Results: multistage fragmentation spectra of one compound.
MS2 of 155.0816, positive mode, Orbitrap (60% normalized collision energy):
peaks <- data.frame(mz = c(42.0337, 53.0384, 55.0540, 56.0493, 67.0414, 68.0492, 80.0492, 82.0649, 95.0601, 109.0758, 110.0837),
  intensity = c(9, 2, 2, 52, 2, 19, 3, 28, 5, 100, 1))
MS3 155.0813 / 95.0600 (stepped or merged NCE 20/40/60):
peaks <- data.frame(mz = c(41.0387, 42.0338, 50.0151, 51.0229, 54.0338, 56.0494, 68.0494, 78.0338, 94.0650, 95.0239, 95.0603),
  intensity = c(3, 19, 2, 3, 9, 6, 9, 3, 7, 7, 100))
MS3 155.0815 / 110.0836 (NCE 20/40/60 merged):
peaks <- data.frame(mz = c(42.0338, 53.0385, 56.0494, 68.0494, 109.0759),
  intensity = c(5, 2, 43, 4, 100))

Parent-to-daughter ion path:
C7H11N2O2+, minus C2H4O2 gives C5H7N2+
C7H11N2O2+, minus CHO2 gives C6H10N2+
Adduct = [M+H]+
Formula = C7H10N2O2
Smiles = Cc1c(CC(=O)O)cnn1C
